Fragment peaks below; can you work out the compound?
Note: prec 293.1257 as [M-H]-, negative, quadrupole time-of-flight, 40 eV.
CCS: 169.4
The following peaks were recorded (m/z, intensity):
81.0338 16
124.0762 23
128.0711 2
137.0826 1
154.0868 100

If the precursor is [M-H]-, then M = 293.1257 + 1.0073 = 294.1330 Da.
22 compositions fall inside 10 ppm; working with C13H18N4O4 (+0.6 ppm; RDBE 7).
Fragment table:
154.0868 C8H12NO2-, loss of C5H5N3O2
124.0762 C7H10NO-, loss of C6H7N3O3
81.0338 C5H5O-, loss of C8H12N4O3
Final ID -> n1nc2n(c1C)CC(C(=O)O)N(C(=O)C1CC(C)CO1)C2 | C13H18N4O4
